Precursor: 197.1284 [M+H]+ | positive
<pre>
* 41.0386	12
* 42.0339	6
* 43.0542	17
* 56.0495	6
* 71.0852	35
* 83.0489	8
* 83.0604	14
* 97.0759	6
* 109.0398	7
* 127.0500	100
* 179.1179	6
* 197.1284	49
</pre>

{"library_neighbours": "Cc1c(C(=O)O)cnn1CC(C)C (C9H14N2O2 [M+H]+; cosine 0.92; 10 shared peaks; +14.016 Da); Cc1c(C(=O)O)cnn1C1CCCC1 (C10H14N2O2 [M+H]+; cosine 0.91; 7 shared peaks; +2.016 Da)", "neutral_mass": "196.1212", "formula": "C10H16N2O2", "fragments": "127.0500 C5H7N2O2+, 83.0604 C4H7N2+, 71.0852 C5H11+, 43.0542 C3H7+, 41.0386 C3H5+", "rdbe": "4", "smiles": "Cc1c(C(=O)O)cnn1C(C)C(C)C", "instrument": "Orbitrap ID-X", "collision_energy": "stepped or merged NCE 15/20/30/60"}
